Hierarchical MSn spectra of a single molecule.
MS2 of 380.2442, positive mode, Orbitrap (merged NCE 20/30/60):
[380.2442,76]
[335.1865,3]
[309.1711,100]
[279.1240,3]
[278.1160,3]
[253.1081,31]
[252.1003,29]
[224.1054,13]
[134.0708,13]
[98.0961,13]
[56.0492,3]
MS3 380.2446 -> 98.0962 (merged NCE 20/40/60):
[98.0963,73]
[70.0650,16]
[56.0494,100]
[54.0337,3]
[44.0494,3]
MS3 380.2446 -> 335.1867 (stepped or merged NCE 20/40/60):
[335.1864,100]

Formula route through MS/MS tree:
C22H30N5O+ -(C16H18N4O)-> C6H12N+
C22H30N5O+ -(C2H7N)-> C20H23N4O+
1. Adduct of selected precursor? [M+H]+
2. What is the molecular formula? C22H29N5O
3. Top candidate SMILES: CCCCOc1ccc(-c2cc3c(N4CCN(CC)CC4)nccn3n2)cc1
4. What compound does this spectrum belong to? 1-[2-(4-BUTOXYPHENYL)PYRAZOLO[1,5-A]PYRAZIN-4-YL]-4-ETHYLPIPERAZINE
